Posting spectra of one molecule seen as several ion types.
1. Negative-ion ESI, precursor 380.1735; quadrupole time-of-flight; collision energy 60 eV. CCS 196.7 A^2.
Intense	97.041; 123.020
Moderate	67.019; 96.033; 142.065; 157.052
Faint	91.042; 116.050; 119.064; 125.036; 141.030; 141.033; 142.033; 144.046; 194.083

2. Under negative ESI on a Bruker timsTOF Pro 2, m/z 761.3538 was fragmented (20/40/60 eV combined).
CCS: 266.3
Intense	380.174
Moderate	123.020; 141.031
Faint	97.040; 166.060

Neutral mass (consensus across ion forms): 381.1808 from 380.1735 as [M-H]-; 381.1805 from 761.3538 as [2M-H]-
Q: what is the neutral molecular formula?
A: C20H23N5O3
Q: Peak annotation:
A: from the [2M-H]- precursor, 380.174 C20H22N5O3-, 123.020 C5H3N2O2-
Q: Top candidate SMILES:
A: Cc1n[nH]c(C(=O)N2CCOCC2c2c(C)nn(-c3ccccc3)c2C)c1O
